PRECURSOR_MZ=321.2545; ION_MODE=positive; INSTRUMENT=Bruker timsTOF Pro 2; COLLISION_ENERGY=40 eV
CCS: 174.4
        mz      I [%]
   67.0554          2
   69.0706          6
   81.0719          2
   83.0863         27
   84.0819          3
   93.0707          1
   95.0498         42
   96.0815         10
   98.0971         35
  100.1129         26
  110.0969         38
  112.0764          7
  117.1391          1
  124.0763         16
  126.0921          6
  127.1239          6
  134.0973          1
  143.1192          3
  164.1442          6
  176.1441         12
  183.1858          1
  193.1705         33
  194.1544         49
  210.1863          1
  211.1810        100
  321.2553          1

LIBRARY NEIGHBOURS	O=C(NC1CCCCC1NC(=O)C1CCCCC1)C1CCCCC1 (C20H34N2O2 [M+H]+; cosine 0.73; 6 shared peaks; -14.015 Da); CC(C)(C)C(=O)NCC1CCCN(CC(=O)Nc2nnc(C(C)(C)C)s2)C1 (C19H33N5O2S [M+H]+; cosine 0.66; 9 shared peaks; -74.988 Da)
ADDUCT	[M+H]+
CANDIDATE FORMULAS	C12H32N8S (+0.5 ppm), C16H33FN2O3 (-0.9 ppm), C17H37O3P (-2.5 ppm), C19H32N2O2 (+2.6 ppm), C14H33ClN6 (+5.3 ppm); 10 CHNOPSFCl formulas within 10 ppm
FORMULA	C19H32N2O2
NAME	1-(2,4-dimethylpent-4-enoyl)-tetradecahydrocyclopenta[b]1,5-diazacycloundecan-9-one
SMILES	C=C(C)CC(C)C(=O)N1CCCCCCNC(=O)C2CCCC21
